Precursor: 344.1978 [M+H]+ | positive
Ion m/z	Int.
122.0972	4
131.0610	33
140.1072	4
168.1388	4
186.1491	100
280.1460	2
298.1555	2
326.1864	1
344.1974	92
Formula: C19H25N3O3
Precursor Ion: C19H26N3O3+
Fragments: 186.1491 C10H20NO2+; 168.1388 C10H18NO+; 131.0610 C8H7N2+
Rdbe: 9
Groups: amide, alcohol, aniline nitrogen, nitrile, benzene ring, piperidine
Smiles: CCOC1CC(O)C12CCN(C(=O)CNc1ccc(C#N)cc1)CC2
Name: 4-[(2-{1-ethoxy-3-hydroxy-7-azaspiro[3.5]nonan-7-yl}-2-oxoethyl)amino]benzonitrile
Instrument: Bruker timsTOF Pro 2
Collision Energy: 20 eV
Ccs: 193.0
